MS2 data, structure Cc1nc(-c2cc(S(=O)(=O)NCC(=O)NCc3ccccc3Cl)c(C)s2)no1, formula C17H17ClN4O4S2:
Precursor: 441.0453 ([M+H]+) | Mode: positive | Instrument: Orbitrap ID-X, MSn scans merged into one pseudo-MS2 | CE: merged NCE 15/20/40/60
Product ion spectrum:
strong (>30%): 125.0149
medium (5-30%): 63.0228 72.9838 89.0384 90.0463 98.9995 181.0524 261.0097 441.0452
weak (<5%): 75.0549 110.0056 137.0165 142.0414 195.0220 226.9944 263.0402 305.0509 396.0239 399.0346
